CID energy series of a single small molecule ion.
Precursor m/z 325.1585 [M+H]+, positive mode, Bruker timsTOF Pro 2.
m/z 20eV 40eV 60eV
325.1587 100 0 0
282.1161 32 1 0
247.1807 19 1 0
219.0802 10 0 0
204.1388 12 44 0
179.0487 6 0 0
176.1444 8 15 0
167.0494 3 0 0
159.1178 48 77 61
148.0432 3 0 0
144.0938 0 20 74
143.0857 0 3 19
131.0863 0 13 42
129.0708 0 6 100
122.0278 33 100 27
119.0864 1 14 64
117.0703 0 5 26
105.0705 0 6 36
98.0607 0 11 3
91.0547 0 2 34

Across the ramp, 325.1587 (C16H25N2O3S+) is the base peak at the low end and 129.0708 (C10H9+) at the high end.
{"fragments": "282.1161 C14H20NO3S+; 247.1807 C15H23N2O+; 204.1388 C13H18NO+; 176.1444 C12H18N+; 159.1178 C12H15+; 144.0938 C11H12+; 143.0857 C11H11+; 131.0863 C10H11+", "formula": "C16H24N2O3S", "smiles": "C1(c2ccc(C)cc2C)CCN(C(=O)CN(C)S(C)(=O)=O)C1"}
